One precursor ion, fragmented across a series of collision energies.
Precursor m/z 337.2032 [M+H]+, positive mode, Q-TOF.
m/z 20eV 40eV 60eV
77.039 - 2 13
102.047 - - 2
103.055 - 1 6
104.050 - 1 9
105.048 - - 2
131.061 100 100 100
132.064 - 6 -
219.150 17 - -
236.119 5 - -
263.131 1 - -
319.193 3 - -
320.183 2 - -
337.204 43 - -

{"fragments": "219.150 C13H19N2O+, 131.061 C8H7N2+, 77.039 C6H5+", "formula": "C20H24N4O", "smiles": "Cc1ccc(NCc2cccc3cn[nH]c23)cc1NC(=O)C(C)(C)C", "name": "N-(5-{[(1H-indazol-7-yl)methyl]amino}-2-methylphenyl)-2,2-dimethylpropanamide"}
